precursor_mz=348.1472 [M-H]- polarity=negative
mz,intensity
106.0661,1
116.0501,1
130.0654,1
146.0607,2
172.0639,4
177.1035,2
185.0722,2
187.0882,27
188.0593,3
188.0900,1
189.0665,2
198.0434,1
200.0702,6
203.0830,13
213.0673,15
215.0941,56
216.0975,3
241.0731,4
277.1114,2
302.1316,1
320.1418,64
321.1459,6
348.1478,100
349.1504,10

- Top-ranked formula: C19H19N5O2
- Anyone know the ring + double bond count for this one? 13
- Which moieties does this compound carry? amide; benzene ring
- Any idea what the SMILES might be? Cc1ccc(NC(=O)CN(C)C(=O)c2cccc(-n3ccnn3)c2)cc1
- Which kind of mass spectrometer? Bruker timsTOF Pro 2
- Collision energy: 20 eV
- Collision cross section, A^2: 183.8
